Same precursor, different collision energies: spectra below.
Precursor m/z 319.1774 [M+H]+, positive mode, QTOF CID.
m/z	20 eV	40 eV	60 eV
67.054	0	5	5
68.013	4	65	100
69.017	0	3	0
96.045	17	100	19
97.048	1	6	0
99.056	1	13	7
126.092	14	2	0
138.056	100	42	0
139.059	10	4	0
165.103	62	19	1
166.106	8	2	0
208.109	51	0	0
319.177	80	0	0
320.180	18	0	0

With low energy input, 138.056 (C7H8NO2+) is the prominent product ion; with high energy input, 68.013 (C3H2NO+) is.
FRAGMENTS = 208.109 C10H14N3O2+, 165.103 C9H13N2O+, 138.056 C7H8NO2+, 126.092 C7H12NO+, 99.056 C4H7N2O+, 96.045 C5H6NO+, 68.013 C3H2NO+
FORMULA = C16H22N4O3
SMILES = CCc1noc(C)c1C(=O)NC1CCC(Cc2nnc(C)o2)C1
